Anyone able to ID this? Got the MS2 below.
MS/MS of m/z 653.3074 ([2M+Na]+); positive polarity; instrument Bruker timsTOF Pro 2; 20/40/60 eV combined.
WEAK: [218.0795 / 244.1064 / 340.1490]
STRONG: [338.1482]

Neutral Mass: 315.1583
Formula: C17H21N3O3
Smiles: CCn1ccnc1C1OCCC1NC(=O)COc1ccccc1
